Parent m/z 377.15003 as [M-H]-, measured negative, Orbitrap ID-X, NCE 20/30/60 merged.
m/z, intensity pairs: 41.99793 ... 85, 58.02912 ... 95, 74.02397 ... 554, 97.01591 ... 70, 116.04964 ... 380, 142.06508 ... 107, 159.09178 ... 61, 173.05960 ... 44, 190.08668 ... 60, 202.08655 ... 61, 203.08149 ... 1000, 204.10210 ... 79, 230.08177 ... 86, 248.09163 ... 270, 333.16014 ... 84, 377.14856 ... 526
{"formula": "C22H22N2O4", "smiles": "O=C(CCc1ccc2c(c1)CCO2)NC(Cc1c[nH]c2ccccc12)C(=O)O"}
